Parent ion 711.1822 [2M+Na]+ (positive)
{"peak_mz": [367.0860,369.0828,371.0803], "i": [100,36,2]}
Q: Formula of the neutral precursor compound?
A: C15H21ClN2O3S
Q: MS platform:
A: Bruker timsTOF Pro 2
Q: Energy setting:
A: 20 eV
Q: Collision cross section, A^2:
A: 250.8
